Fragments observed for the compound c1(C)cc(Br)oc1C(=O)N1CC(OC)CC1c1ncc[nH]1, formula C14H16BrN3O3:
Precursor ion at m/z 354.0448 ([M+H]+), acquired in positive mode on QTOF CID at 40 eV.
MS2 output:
Tall (>30%): m/z 186.939 [C6H4BrO2+] 119.061 [C7H7N2+]
Medium (5-30%): m/z 95.061 [C5H7N2+]
Short (<5%): m/z 227.966 [C8H7BrNO2+] 184.960 130.950 [C4H4Br+] 78.034 [C5H4N+]
CCS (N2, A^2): 174.0
